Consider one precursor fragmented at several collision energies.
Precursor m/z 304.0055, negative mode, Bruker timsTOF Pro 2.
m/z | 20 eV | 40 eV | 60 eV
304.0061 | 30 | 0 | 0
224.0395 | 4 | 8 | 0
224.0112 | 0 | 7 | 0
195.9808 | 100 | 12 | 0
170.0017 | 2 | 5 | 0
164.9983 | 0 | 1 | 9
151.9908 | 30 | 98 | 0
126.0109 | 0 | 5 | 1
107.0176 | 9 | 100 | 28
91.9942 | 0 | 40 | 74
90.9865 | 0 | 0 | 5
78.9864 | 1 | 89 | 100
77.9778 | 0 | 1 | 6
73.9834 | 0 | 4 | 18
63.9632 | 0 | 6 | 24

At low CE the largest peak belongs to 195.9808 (C8H3ClNO3-); by high CE, 78.9864 (CH3O2S-) is largest.
1. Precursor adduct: [M-H]-
2. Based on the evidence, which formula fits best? C11H12ClNO5S
3. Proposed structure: CC(C(=O)Nc1cc(Cl)cc(C(=O)O)c1)S(C)(=O)=O
